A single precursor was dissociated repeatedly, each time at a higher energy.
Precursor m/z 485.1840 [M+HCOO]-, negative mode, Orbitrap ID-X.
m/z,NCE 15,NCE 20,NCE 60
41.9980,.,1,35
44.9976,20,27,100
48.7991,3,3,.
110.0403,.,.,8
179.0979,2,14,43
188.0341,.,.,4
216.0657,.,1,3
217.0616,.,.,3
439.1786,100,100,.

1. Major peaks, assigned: 439.1786 C23H24FN4O4-, 41.9980 CNO-
2. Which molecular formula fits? C23H25FN4O4
3. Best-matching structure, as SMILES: O=C(NC1CC(=O)N(c2ccc3c(c2)OCCO3)C1)N1CCN(c2ccc(F)cc2)CC1
